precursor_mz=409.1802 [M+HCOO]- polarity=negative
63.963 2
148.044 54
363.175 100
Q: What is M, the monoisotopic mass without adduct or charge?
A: 364.1821
Q: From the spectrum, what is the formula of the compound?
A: C19H28N2O3S
Q: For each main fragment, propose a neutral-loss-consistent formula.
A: 363.175 C19H27N2O3S-; 148.044 C5H10NO2S-
Q: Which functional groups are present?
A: sulfone; urea; benzene ring
Q: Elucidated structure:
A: O=C(NCc1ccc(C2CCCCC2)cc1)N1CCCS(=O)(=O)CC1
Q: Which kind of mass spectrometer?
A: Bruker timsTOF Pro 2
Q: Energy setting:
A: 20/40/60 eV combined
Q: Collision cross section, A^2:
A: 203.5
